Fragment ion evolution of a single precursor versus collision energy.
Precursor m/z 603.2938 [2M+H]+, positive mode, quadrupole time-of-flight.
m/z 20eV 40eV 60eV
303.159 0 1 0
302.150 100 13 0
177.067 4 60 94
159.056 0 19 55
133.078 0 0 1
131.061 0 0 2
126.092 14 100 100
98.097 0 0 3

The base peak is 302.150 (C16H20N3O3+) when the collision energy is low and 126.092 (C7H12NO+) when it is high.
1. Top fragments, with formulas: 302.150 C16H20N3O3+; 177.067 C9H9N2O2+; 159.056 C9H7N2O+; 126.092 C7H12NO+
2. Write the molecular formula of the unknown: C16H19N3O3
3. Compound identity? 2-(2-oxopiperidin-1-yl)ethyl 1-methyl-1H-1,3-benzodiazole-5-carboxylate
4. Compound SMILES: Cn1cnc2cc(C(=O)OCCN3CCCCC3=O)ccc21
